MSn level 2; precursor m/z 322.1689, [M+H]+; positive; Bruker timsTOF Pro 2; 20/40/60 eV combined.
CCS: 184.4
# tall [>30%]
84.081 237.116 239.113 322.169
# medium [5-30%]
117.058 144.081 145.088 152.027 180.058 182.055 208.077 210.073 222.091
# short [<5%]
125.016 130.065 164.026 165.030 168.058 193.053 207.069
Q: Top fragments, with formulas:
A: 237.116 C13H18ClN2+, 180.058 C10H11ClN+, 145.088 C10H11N+, 144.081 C10H10N+, 84.081 C5H10N+
Q: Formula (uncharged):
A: C17H24ClN3O
Q: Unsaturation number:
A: 7
Q: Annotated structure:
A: Cc1ccc(Cl)cc1N1CCN(C(C)C(=O)NC2CC2)CC1
Q: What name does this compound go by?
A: 2-[4-(5-chloro-2-methylphenyl)piperazin-1-yl]-N-cyclopropylpropanamide
